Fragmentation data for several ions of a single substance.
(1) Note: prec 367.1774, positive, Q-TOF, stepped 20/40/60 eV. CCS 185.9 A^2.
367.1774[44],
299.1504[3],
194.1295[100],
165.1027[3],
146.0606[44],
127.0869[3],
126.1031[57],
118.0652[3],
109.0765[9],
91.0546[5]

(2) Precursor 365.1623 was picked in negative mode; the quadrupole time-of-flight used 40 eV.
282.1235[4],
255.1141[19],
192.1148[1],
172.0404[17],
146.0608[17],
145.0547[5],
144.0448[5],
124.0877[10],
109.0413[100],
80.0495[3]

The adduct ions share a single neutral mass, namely 366.1701 from 367.1774 as [M+H]+; 366.1696 from 365.1623 as [M-H]-.
FORMULA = C20H22N4O3
FRAGMENTS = from the [M+H]+ precursor, 194.1295 C10H16N3O+, 146.0606 C9H8NO+, 126.1031 C6H12N3+, 109.0765 C6H9N2+, 91.0546 C7H7+
SMILES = O=C1Cc2ccc(CC(=O)N3CCCC(c4noc(C5CC5)n4)C3)cc2N1
